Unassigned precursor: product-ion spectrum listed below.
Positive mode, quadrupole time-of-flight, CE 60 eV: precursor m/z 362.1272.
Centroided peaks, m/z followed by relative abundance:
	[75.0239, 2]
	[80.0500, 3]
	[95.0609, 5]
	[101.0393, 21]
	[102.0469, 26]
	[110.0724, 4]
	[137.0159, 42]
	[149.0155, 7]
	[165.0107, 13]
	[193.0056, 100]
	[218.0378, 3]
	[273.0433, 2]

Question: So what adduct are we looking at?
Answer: [M+H]+
Question: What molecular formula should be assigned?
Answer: C18H20ClN3O3
Question: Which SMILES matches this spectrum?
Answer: COCCn1nc(C)c(NC(=O)c2oc3c(Cl)cccc3c2C)c1C
